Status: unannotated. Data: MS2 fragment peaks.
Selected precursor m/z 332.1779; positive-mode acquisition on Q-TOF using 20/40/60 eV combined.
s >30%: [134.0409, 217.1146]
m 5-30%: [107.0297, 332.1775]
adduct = [M+H]+
formula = C18H22FN3O2
smiles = N#Cc1cccc(CN2CCCCC2C(=O)N2CCOCC2)c1F
